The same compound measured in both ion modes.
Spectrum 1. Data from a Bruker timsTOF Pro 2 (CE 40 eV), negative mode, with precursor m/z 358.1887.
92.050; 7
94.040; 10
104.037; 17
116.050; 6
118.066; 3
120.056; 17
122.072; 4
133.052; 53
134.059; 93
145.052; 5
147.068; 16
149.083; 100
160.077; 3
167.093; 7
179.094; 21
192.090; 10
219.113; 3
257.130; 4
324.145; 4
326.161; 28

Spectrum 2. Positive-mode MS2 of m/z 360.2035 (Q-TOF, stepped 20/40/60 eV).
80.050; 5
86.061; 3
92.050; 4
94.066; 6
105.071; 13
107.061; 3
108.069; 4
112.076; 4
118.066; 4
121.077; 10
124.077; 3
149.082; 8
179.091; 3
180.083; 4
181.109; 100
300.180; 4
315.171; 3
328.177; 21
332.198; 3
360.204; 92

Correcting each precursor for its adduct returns 359.1960 from 358.1887 as [M-H]-, 359.1962 from 360.2035 as [M+H]+.
1. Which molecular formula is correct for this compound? C18H25N5O3
2. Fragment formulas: from the [M-H]- precursor, 326.161 C17H20N5O2-; 179.094 C8H11N4O-; 149.083 C7H9N4-; 134.059 C8H8NO-; 133.052 C6H5N4-
3. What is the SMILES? COCc1ccccc1CNC(=O)CN1CC(OC)C(c2c[nH]nn2)C1
